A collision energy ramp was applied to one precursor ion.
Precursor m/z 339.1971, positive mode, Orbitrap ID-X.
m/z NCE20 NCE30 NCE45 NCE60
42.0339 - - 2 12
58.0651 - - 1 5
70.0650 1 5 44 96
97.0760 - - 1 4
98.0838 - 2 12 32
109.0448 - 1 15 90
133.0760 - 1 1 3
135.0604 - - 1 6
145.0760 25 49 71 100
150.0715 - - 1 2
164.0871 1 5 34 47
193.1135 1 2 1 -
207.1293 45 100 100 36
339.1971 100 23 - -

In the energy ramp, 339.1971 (C20H24FN4+) starts as the base peak and 145.0760 (C9H9N2+) ends as it.
Adduct: [M+H]+
Fragments: 207.1293 C12H16FN2+, 164.0871 C10H11FN+, 145.0760 C9H9N2+, 109.0448 C7H6F+, 98.0838 C5H10N2+, 70.0650 C4H8N+, 42.0339 C2H4N+
Formula: C20H23FN4
Smiles: Cn1c(CN2CCN(Cc3cccc(F)c3)CC2)nc2ccccc21
